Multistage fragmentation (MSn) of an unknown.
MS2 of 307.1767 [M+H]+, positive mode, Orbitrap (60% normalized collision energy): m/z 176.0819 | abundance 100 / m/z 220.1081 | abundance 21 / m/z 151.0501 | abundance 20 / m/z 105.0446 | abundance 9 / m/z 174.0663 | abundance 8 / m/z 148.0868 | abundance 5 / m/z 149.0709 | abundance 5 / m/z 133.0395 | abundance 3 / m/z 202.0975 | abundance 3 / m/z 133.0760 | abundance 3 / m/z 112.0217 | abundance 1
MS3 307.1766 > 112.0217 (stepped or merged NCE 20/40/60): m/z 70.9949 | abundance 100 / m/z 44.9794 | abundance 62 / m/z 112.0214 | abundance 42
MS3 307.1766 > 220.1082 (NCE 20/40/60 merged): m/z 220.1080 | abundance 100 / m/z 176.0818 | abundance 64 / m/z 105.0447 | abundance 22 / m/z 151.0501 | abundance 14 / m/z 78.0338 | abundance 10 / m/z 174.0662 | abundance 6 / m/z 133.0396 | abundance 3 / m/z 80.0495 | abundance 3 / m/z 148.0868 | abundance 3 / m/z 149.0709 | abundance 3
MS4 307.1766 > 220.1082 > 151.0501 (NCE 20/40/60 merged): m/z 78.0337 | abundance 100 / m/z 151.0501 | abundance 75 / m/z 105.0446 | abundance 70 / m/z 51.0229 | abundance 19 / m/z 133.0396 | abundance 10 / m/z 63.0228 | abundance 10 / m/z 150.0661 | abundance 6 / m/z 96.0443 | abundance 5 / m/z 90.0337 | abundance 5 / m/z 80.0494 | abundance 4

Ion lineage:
C15H23N4O3+ -(C4H9NO)-> C11H14N3O2+
FORMULA: C15H22N4O3
SMILES: Cc1nc(N2CCOCC2)ccc1NC(=O)N1CC(CO)C1
